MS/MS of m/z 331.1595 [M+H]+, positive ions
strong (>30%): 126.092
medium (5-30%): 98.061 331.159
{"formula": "C17H22N4OS", "precursor_ion": "C17H23N4OS+", "smiles": "Cc1ccc(-c2nnc(SCCCN3CCCC3=O)n2C)cc1", "instrument": "Bruker timsTOF Pro 2", "collision_energy": "20 eV", "ccs": "181.8"}
